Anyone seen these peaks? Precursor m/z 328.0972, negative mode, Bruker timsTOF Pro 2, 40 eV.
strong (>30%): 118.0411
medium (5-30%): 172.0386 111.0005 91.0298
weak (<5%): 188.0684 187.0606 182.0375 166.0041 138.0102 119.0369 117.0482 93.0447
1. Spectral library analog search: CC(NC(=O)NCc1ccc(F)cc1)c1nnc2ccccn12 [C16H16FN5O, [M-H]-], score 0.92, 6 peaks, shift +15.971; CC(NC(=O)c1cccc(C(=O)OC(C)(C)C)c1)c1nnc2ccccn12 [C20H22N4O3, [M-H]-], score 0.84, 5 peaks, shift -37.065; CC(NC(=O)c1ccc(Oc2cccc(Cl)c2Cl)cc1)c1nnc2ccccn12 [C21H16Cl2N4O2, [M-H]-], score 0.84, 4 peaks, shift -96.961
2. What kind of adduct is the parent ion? [M-H]-
3. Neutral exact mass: 329.1043
4. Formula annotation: C16H16ClN5O
5. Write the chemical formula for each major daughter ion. 138.0102 C7H5ClN-; 118.0411 C6H4N3-; 111.0005 C6H4Cl-
6. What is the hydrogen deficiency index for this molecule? 11
7. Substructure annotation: urea; benzene ring; pyridine; aryl chloride
8. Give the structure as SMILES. CC(NC(=O)NCc1ccc(Cl)cc1)c1nnc2ccccn12
